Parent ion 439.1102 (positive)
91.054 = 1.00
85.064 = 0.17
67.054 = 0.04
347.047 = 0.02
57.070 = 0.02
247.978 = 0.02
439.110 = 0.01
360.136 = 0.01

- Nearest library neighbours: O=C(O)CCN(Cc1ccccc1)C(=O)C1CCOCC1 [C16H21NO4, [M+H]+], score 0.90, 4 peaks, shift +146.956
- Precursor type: [M+H]+
- Predicted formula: C20H23ClN2O5S
- Determine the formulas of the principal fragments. 91.054 C7H7+, 85.064 C5H9O+, 67.054 C5H7+
- What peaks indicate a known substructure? 91.054 = benzyl/tropylium
- How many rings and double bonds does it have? 10
- SMILES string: O=C(COc1ccc(S(=O)(=O)NCc2ccccc2)cc1Cl)NCC1CCCO1
- Instrument: Orbitrap ID-X
- CE: NCE 30
